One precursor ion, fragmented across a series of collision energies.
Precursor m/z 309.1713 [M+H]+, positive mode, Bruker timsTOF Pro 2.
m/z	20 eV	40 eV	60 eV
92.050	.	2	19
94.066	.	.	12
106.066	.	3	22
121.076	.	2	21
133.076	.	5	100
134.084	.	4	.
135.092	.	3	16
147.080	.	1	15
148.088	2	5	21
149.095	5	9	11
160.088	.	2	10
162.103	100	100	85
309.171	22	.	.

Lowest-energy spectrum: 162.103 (C9H12N3+) on top. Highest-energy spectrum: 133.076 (C8H9N2+) on top.
Which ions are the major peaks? 162.103 C9H12N3+; 148.088 C8H10N3+; 135.092 C8H11N2+; 133.076 C8H9N2+; 121.076 C7H9N2+; 106.066 C7H8N+; 92.050 C6H6N+
Neutral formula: C18H20N4O
SMILES: c1nc(C)nc2c1CCN(CC(=O)N1CCc3ccccc31)C2
Any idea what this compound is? 1-(2,3-dihydro-1H-indol-1-yl)-2-{2-methyl-5H,6H,7H,8H-pyrido[3,4-d]pyrimidin-7-yl}ethan-1-one
